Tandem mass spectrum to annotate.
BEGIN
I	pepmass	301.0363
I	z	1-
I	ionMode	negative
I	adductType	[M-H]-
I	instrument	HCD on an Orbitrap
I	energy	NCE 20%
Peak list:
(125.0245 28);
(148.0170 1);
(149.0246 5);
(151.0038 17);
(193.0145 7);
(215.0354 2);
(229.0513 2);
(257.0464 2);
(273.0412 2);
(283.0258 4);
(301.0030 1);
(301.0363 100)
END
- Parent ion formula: C15H9O7-
- What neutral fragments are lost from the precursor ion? H2O (water) to 283.0258
- Which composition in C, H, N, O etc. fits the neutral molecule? C15H10O7
- Sum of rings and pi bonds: 11
- State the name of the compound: Viscidulin I
- Structure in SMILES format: O=c1c(O)c(-c2c(O)cccc2O)oc2cc(O)cc(O)c12
